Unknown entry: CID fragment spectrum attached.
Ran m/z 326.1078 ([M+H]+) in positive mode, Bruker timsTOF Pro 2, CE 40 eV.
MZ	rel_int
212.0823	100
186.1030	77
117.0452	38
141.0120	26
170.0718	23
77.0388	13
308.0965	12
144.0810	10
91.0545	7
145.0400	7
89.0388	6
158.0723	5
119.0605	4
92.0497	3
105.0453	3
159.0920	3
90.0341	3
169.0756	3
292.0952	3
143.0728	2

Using [M+H]+, the arithmetic 326.1078 - 1.0073 gives 325.1005 Da for M.
My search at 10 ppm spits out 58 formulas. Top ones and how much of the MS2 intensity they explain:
C13H16FN5O2S -1.1 ppm, 98%
C16H15N5OS +2.4 ppm, 98%
C14H20N3O2PS -2.6 ppm, 96%
C14H17FN3O3P +4.2 ppm, 92%
Coverage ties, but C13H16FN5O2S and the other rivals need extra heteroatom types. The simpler C16H15N5OS is right (+2.4 ppm; RDBE 12).
Top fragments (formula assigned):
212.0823 C12H10N3O+, loss of C4H6N2S
186.1030 C11H12N3+, loss of C5H4N2OS
170.0718 C10H8N3+, loss of C6H8N2OS
141.0120 C5H5N2OS+, loss of C11H11N3
77.0388 C6H5+, loss of C10H11N5OS; phenyl
Best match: C1(c2nc(C(=O)Nc3ncc(C)s3)nn2-c2ccccc2)CC1 [C16H15N5OS]
